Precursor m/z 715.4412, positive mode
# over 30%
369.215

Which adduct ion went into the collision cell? [2M+Na]+. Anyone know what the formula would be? C20H30N2O3. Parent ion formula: C40H60N4NaO6+. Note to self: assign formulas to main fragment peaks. 369.215 C20H30N2NaO3+. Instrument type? Bruker timsTOF Pro 2. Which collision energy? 40 eV. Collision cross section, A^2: 263.6.
